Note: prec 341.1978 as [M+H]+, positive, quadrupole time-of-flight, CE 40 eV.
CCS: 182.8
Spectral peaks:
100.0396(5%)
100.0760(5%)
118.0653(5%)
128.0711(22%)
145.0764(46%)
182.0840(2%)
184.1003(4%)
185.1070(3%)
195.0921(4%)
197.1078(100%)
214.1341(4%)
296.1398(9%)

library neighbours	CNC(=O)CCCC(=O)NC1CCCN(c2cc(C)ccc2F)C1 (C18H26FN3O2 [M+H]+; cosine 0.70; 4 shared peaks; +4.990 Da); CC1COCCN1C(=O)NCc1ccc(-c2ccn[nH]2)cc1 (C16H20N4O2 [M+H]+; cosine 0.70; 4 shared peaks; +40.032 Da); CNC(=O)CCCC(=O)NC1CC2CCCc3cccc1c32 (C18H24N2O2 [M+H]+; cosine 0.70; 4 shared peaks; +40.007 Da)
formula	C19H24N4O2
precursor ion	C19H25N4O2+
fragments	197.1078 C13H13N2+, 145.0764 C9H9N2+, 128.0711 C6H10NO2+
groups	amide, benzene ring, pyrrolidine, imidazole
smiles	CCNC(=O)CCC(=O)N1CCCC1c1nc(-c2ccccc2)c[nH]1
